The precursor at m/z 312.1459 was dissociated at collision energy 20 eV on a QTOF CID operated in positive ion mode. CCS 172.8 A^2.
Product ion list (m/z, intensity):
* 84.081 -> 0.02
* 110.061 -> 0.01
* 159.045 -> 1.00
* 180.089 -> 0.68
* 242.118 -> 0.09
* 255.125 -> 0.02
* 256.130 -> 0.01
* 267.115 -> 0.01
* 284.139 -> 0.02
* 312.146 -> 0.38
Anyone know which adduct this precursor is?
[M+H]+
Enter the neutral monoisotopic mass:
311.1382
Molecular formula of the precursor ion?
C16H18N5O2+
Exercise: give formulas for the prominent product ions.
242.118 C15H16NO2+; 180.089 C7H10N5O+; 159.045 C10H7O2+
m/z 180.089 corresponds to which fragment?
C7H10N5O+
What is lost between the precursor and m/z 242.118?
CH2N4
Write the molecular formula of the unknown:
C16H17N5O2
double_bond_equivalents:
11
Moieties:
amide, benzene ring, piperidine, furan
Structure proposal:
Cc1c(C(=O)N2CCCC(c3nnn[nH]3)C2)oc2ccccc12
Molecule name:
1-(3-methyl-1-benzofuran-2-carbonyl)-3-(1H-1,2,3,4-tetrazol-5-yl)piperidine
